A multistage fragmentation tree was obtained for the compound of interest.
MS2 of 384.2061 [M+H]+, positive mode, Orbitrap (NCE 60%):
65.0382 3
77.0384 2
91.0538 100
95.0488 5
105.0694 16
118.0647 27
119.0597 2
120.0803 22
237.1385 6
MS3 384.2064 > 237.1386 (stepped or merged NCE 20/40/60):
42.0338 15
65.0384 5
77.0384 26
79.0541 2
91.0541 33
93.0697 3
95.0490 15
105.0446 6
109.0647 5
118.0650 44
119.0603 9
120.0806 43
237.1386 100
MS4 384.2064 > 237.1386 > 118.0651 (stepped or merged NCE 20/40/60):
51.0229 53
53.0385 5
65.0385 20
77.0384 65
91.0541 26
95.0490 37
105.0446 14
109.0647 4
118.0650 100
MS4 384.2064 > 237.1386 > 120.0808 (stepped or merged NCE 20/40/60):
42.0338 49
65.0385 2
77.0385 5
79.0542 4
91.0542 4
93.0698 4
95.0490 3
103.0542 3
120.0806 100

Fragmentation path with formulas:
C25H26N3O+ -(C9H9NO)-> C16H17N2+ -(C8H9N)-> C8H8N+
C25H26N3O+ -(C9H9NO)-> C16H17N2+ -(C8H7N)-> C8H10N+
Give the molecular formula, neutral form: C25H25N3O. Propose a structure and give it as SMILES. CC(=NN1C(=O)CN(Cc2ccccc2)C1c1ccc(C)cc1)c1ccccc1.
